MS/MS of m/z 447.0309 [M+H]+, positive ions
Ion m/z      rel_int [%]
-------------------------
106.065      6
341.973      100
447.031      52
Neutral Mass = 446.0240
Formula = C18H15IN4O2
Fragments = 341.973 C11H9IN3O2+, 106.065 C7H8N+
Smiles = COc1cc2c(cc1I)ncc1[nH]c(=O)n(C(C)c3ccccn3)c12
Instrument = Orbitrap ID-X
Collision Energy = NCE 20%
